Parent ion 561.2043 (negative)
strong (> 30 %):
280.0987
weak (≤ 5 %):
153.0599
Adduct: [2M-H]-
Neutral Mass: 281.1063
Formula: C14H16FNO4
Fragments: 280.0987 C14H15FNO4-
Groups: carboxylic acid; amide; alcohol; benzene ring; piperidine; aryl fluoride
Smiles: Cc1cc(F)ccc1C(=O)N1CCC(O)(C(=O)O)CC1
Instrument: Bruker timsTOF Pro 2
Collision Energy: 20 eV
Ccs: 237.1
